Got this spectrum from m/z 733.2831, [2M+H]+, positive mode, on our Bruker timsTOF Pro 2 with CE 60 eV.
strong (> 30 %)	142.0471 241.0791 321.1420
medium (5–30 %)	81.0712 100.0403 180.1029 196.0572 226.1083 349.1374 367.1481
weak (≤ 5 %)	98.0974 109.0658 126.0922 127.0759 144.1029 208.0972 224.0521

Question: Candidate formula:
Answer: C18H20F2N2O4
Question: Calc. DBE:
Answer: 9
Question: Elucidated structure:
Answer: O=C(O)C1CCC(NC(=O)C2CC(=O)N(c3ccc(F)cc3F)C2)CC1
